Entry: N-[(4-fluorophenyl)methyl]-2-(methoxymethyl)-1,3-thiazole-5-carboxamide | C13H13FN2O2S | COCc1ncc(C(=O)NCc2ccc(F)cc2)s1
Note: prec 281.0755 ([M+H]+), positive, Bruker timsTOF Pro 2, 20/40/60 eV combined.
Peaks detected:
{"mz_values": [70.996, 83.030, 97.045, 98.006, 109.045, 124.056, 126.001, 150.036, 192.028, 206.044, 221.055, 249.050, 281.076], "intensity_values": [3, 7, 8, 100, 42, 98, 7, 6, 4, 3, 25, 49, 4], "assignment": ["", "", "C6H6F+", "C4H4NS+", "C7H6F+", "C7H7FN+", "", "C8H5FNO+", "", "", "C11H10FN2S+", "C12H10FN2OS+", "C13H14FN2O2S+"]}
